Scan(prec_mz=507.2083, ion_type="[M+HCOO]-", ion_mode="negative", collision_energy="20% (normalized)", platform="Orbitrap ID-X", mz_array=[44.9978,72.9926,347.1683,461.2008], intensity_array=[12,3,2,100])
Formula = C21H34O11
Fragments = 461.2008 C21H33O11-
Rdbe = 5
